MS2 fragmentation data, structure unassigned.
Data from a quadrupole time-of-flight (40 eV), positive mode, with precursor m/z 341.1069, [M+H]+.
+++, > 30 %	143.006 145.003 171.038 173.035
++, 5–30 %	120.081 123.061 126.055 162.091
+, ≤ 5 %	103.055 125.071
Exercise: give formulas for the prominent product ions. 171.038 C9H9ClF+, 162.091 C10H12NO+, 126.055 C6H8NO2+, 123.061 C8H8F+. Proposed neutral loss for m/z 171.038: C7H10N2O3. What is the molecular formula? C16H18ClFN2O3. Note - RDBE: 8. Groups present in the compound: amide; imide; benzene ring; aryl fluoride; aryl chloride. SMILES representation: CC(C)(C(=O)NCCN1C(=O)CCC1=O)c1ccc(Cl)cc1F.
